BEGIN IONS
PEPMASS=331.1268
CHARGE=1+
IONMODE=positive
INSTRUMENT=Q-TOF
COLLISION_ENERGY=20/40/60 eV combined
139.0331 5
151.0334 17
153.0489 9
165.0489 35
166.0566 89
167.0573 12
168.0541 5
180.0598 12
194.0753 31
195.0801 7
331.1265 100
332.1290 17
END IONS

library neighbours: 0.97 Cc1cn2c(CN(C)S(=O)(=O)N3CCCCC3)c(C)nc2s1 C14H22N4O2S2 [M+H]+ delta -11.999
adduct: [M+H]+
formula: C13H22N4O2S2
fragments: 194.0753 C9H12N3S+; 166.0566 C8H10N2S+; 165.0489 C8H9N2S+
rdbe: 5
smiles: n1c(C)c(CN(C)S(=O)(=O)N(CC)CC)n2cc(C)sc12
